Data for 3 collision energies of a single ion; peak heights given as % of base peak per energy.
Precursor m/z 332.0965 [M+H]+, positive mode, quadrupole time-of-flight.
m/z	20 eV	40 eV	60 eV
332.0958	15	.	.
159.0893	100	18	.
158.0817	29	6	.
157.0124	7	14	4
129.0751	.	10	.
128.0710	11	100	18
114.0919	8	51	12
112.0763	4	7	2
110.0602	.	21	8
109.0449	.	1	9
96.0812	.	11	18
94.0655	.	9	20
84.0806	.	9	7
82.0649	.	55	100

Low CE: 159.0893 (C7H13NO3+) most intense. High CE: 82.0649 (C5H8N+) most intense.
Main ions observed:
159.0893 C7H13NO3+, 158.0817 C7H12NO3+, 157.0124 C7H6FOS+, 128.0710 C6H10NO2+, 114.0919 C6H12NO+, 110.0602 C6H8NO+, 96.0812 C6H10N+, 94.0655 C6H8N+
Best-fit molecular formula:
C14H18FNO5S
Deduced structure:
N1(S(=O)(=O)c2ccc(C)c(F)c2)CC(C)(C)OCC1C(=O)O
